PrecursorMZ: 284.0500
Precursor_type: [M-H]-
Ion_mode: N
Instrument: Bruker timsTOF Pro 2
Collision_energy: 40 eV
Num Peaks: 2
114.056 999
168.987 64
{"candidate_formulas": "C14H11N3O2S (+0.3 ppm), C14H8F5N (-1.5 ppm), C13H13ClFNO3 (+1.7 ppm), C9H6F3N7O (-4.6 ppm); 40 CHNOPSFCl formulas within 10 ppm", "formula": "C13H13ClFNO3", "fragments": "168.987 C8H3ClFO-; 114.056 C5H8NO2-", "groups": "carboxylic acid, amide, benzene ring, pyrrolidine, aryl fluoride, aryl chloride", "smiles": "O=C(O)C1CCCN1C(=O)Cc1c(F)cccc1Cl"}
